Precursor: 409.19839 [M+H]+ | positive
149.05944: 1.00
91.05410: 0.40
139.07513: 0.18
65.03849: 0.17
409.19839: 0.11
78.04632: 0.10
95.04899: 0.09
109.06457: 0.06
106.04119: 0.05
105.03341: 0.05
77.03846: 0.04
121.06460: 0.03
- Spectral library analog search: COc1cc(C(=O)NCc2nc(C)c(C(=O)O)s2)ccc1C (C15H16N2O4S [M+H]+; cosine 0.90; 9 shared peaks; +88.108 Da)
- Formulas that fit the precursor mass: C20H32Cl2F2N2 (+0.1 ppm), C21H24N6O3 (+0.3 ppm), C17H28F3N4O2P (+2.2 ppm); 54 CHNOPSFCl formulas within 5 ppm
- Molecular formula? C21H24N6O3
- Formula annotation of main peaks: 149.05944 C9H9O2+, 109.06457 C7H9O+, 106.04119 C7H6O+, 105.03341 C7H5O+, 91.05410 C7H7+, 78.04632 C6H6+, 77.03846 C6H5+
- Top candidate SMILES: COc1cc(C(=O)N2CCN(C(=O)c3nc4nc(C)cc(C)n4n3)CC2)ccc1C
- Instrument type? Orbitrap ID-X, MSn scans merged into one pseudo-MS2
- Collision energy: merged NCE 20/30/40/60
